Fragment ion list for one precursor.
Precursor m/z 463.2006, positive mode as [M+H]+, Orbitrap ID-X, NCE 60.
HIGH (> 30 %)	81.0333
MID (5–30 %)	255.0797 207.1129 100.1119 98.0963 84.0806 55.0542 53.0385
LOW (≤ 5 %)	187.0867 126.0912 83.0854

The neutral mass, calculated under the [M+H]+ assumption, is 463.2006 - 1.0073 = 462.1933 Da.
Of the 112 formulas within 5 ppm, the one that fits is C22H30N4O5S (-0.8 ppm, RDBE 10).
Product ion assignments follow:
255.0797 C11H15N2O3S+, loss of C11H16N2O2
207.1129 C11H15N2O2+, loss of C11H16N2O3S
100.1119 C6H14N+, loss of C16H17N3O5S
98.0963 C6H12N+, loss of C16H19N3O5S
84.0806 C5H10N+, loss of C17H21N3O5S; tetrahydropyridinium (piperidine type)
81.0333 C5H5O+, loss of C17H26N4O4S
55.0542 C4H7+, loss of C18H24N4O5S
53.0385 C4H5+, loss of C18H26N4O5S
Everything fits 1-{[5-(AZEPANE-1-CARBONYL)-1H-PYRROL-3-YL]SULFONYL}-N-[(FURAN-2-YL)METHYL]PIPERIDINE-3-CARBOXAMIDE, C22H30N4O5S, SMILES O=C(NCc1ccco1)C1CCCN(S(=O)(=O)c2c[nH]c(C(=O)N3CCCCCC3)c2)C1.
